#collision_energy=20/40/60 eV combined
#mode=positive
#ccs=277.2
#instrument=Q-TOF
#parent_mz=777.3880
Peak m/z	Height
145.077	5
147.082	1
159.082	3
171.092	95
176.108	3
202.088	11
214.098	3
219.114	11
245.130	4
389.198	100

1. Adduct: [2M+H]+
2. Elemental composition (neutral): C23H24N4O2
3. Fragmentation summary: 389.198 C23H25N4O2+; 219.114 C12H15N2O2+; 202.088 C12H12NO2+; 171.092 C11H11N2+; 145.077 C9H9N2+
4. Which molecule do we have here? 4-(4-hydroxyphenyl)-N-{1-[4-(1H-pyrazol-1-yl)phenyl]ethyl}-1,2,3,6-tetrahydropyridine-1-carboxamide
5. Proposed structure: O=C(NC(C)c1ccc(-n2cccn2)cc1)N1CC=C(c2ccc(O)cc2)CC1
